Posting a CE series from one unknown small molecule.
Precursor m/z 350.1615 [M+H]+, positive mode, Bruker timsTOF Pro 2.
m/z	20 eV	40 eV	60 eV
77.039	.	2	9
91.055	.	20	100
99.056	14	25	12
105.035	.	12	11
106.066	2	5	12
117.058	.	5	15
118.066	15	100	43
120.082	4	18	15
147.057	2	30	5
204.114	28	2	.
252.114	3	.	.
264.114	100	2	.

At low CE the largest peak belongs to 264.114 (C16H14N3O+); by high CE, 91.055 (C7H7+) is largest.
1. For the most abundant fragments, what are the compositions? 264.114 C16H14N3O+, 204.114 C11H14N3O+, 147.057 C8H7N2O+, 120.082 C8H10N+, 118.066 C8H8N+, 117.058 C8H7N+, 106.066 C7H8N+, 99.056 C4H7N2O+
2. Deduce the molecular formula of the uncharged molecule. C19H19N5O2
3. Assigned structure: O=C1NCCN1Cc1ccccc1NCc1nnc(-c2ccccc2)o1
